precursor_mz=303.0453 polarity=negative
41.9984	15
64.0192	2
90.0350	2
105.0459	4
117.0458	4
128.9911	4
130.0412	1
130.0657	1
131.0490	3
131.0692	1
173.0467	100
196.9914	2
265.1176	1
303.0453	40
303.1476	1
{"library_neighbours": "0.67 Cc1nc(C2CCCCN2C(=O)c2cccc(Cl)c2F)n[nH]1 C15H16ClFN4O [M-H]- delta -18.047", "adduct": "[M-H]-", "formula": "C14H10ClFN4O", "fragments": "173.0467 C8H5N4O-; 131.0490 C7H5N3-; 128.9911 C6H3ClF-; 117.0458 C7H5N2-; 41.9984 CNO-", "diagnostic_ions": "41.9984 = cyanate", "groups": "amide, benzene ring, pyridine, aryl fluoride, aryl chloride", "smiles": "Cc1ccn2c(NC(=O)c3cc(F)ccc3Cl)nnc2c1", "instrument": "Orbitrap ID-X, MSn scans merged into one pseudo-MS2", "collision_energy": "NCE 20/30/40/60 merged"}
